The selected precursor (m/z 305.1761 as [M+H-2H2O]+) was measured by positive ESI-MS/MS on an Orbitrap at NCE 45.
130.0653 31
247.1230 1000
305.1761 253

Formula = C19H24N4O2
